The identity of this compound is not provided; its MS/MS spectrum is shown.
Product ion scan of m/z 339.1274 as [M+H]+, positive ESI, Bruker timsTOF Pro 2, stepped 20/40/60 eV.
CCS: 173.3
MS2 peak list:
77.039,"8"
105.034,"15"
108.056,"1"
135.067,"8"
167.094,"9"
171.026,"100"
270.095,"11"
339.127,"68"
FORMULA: C15H16F2N4O3
SMILES: COC1CC(c2ncn[nH]2)N(Cc2ccc3c(c2)OC(F)(F)O3)C1
